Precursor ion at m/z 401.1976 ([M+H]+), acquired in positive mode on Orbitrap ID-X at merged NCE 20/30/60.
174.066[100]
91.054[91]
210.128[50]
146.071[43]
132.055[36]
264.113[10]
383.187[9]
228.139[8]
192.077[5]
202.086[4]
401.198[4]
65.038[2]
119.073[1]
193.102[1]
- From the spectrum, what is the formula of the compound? C24H24N4O2
- Fragment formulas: 210.128 C15H16N+, 174.066 C9H8N3O+, 91.054 C7H7+
- Substructure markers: 91.054 = benzyl/tropylium
- Propose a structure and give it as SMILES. O=C(CCc1nc2ncccc2[nH]1)N(Cc1ccccc1)CC(O)c1ccccc1
